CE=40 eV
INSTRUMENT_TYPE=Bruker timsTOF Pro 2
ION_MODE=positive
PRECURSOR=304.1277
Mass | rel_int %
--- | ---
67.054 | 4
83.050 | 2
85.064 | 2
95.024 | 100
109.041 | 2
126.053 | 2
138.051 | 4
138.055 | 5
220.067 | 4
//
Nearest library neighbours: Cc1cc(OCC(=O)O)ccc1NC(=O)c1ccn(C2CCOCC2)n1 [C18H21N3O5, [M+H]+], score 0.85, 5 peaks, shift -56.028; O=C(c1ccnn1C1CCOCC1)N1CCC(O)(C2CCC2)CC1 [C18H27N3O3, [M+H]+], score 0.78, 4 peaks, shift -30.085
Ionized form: [M+H]+
What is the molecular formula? C13H16F3N3O2
Key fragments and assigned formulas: 220.067 C11H8F2N3+, 95.024 C4H3N2O+, 67.054 C5H7+
Deduced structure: c1(C(=O)N2CCC2C(F)(F)F)ccnn1C1CCOCC1
